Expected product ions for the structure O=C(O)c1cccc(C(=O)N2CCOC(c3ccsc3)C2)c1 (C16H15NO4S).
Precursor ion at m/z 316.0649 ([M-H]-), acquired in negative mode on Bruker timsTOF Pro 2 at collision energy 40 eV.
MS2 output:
Big peaks (above 30% of base peak): 121.029 [C7H5O2-], 77.040 [C6H5-]
Mid-size peaks (5-30%): 125.006 [C6H5OS-], 97.012 [C5H5S-]
Small peaks (below 5%): 228.049 [C13H10NOS-], 96.004 [C5H4S-], 146.061 [C9H8NO-]
Ion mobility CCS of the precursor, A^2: 174.7
